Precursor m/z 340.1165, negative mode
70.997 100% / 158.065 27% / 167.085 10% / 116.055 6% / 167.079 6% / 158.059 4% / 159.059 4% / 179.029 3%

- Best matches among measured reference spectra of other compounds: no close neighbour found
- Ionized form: [M-H]-
- Molecular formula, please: C15H23N3O2S2
- Annotate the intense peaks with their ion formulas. 179.029 C8H7N2OS-, 159.059 C6H11N2OS-, 158.065 C7H12NOS-, 116.055 C5H10NS-, 70.997 C3H3S-
- Connectivity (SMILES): CCc1nc(C)c(C(=O)N2CSCC2C(=O)NC(C)CC)s1
- Which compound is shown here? N-(butan-2-yl)-3-(2-ethyl-4-methyl-1,3-thiazole-5-carbonyl)-1,3-thiazolidine-4-carboxamide
- Instrument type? Bruker timsTOF Pro 2
- Which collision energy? 60 eV
- CCS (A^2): 179.3
